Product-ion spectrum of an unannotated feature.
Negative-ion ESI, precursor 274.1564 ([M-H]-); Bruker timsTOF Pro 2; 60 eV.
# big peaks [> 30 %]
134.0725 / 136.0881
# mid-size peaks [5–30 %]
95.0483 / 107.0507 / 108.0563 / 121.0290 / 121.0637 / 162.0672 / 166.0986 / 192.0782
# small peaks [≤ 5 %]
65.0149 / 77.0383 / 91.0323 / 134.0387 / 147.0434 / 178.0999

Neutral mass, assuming [M-H]-: 274.1564 + 1.0073 = 275.1637 Da.
We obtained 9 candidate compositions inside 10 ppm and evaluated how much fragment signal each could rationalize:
C15H21N3O2 +1.1 ppm, 99%
C8H21N9S -1.4 ppm, 91%
C13H26NO3P -4.9 ppm, 90%
C8H18FN9O +6.7 ppm, 91%
C13H20F3N3 +10.0 ppm, 89%
C15H21N3O2 accounts for the largest share of fragment intensity and is selected (+1.1 ppm, RDBE 7).
Explaining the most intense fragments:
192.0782 C9H10N3O2-, loss of C6H10
166.0986 C8H12N3O-, loss of C7H8O
136.0881 C7H10N3-, loss of C8H10O2
134.0725 C7H8N3-, loss of C8H12O2
95.0483 C6H7O-, loss of C9H13N3O
Structural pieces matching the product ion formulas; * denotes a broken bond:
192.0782 *C(=O)Nc1cc(C2CCCOC2)[nH]n1
166.0986 *Nc1cc(C2CCCOC2)[nH]n1
Identification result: N-[5-(oxan-3-yl)-1H-pyrazol-3-yl]bicyclo[3.1.0]hexane-6-carboxamide (C15H21N3O2) with SMILES O=C(Nc1cc(C2CCCOC2)[nH]n1)C1C2CCCC21.
